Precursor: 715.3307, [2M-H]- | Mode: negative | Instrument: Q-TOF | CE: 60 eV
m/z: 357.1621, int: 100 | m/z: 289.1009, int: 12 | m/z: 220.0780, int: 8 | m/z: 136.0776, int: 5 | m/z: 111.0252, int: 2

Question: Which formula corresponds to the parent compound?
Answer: C20H23FN2O3
Question: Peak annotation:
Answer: 357.1621 C20H22FN2O3-; 220.0780 C12H11FNO2-
Question: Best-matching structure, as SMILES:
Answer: O=C(NC1CC2(CCN(C(=O)c3cc(O)ccc3F)C2)C1)C1CC12CC2
